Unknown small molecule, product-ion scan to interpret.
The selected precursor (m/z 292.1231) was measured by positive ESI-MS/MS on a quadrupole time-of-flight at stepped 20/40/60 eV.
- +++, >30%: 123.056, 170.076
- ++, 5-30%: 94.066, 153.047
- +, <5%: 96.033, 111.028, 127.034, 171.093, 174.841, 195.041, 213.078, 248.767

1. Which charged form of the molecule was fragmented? [M+H]+
2. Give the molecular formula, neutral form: C13H17N5OS
3. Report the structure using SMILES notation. CCc1[nH]ncc1C(=O)NC1CCc2nc(N)sc2C1
